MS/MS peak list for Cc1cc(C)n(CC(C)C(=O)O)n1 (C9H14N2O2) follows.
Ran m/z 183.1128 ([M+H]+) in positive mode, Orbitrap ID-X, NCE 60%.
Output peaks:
peak_mz:
41.0384,109.0758,69.0332,68.0492,45.0333,59.0489,97.0757,79.0539,42.0337,82.0648,43.0177,56.0493
Relative:
1.00,0.72,0.69,0.51,0.27,0.25,0.22,0.20,0.19,0.16,0.13,0.11
